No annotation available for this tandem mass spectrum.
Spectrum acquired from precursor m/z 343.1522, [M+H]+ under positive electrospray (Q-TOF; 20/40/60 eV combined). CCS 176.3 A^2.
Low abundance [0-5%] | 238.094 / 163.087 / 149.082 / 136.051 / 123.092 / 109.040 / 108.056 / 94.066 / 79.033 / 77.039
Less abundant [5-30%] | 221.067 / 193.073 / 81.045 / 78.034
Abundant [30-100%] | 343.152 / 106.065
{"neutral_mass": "342.1440", "precursor_ion": "C16H19N6O3+", "fragments": "221.067 C9H9N4O3+; 193.073 C8H9N4O2+; 163.087 C9H11N2O+; 123.092 C7H11N2+; 106.065 C7H8N+; 78.034 C5H4N+", "formula": "C16H18N6O3", "rdbe": "11", "groups": "amide; pyridine; imidazole; pyrimidine", "smiles": "Cn1c(=O)c2c(ncn2CC(=O)NCCc2ccccn2)n(C)c1=O"}
